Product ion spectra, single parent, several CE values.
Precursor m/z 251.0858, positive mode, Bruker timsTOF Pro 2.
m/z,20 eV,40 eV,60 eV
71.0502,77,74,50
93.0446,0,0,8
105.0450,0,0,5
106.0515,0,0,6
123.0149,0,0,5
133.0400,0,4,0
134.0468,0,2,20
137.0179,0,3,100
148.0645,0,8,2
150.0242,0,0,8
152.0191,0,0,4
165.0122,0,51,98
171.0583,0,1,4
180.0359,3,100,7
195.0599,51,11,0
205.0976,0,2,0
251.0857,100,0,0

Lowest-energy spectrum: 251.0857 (C12H15N2O2S+) on top. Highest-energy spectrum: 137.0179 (C6H5N2S+) on top.
- Ion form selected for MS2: [M+H-CH3OH]+
- Annotate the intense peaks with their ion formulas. 195.0599 C9H11N2OS+, 180.0359 C8H8N2OS+, 165.0122 C7H5N2OS+, 137.0179 C6H5N2S+, 134.0468 C7H6N2O+, 71.0502 C4H7O+
- Molecular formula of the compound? C13H18N2O3S
- Propose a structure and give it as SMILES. C(CCSc1nc2ccc(OC)cc2[nH]1)(OC)OC
